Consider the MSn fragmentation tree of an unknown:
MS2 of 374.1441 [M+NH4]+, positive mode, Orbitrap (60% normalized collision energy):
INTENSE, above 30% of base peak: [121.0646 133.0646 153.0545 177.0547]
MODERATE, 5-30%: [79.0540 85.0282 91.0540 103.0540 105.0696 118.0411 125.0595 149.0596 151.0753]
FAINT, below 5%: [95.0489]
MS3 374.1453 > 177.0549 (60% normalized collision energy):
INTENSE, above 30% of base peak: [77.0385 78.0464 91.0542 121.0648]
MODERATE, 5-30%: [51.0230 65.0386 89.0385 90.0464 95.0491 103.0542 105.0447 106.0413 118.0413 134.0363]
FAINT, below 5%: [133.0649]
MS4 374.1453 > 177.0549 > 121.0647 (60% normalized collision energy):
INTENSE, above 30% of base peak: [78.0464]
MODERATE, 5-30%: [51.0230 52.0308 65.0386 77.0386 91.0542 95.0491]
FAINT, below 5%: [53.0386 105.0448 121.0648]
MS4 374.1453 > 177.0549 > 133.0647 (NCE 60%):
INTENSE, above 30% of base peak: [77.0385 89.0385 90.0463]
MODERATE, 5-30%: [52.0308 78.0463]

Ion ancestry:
C16H24NO9+ -(C6H15NO6)-> C10H9O3+ -(C2O2)-> C8H9O+
C16H24NO9+ -(C6H15NO6)-> C10H9O3+ -(CO2)-> C9H9O+
1. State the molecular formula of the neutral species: C16H20O9
2. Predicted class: Carbohydrates and carbohydrate conjugates
3. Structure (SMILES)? COc1ccc(C=CC(=O)O)c(OC2OC(CO)C(O)C(O)C2O)c1
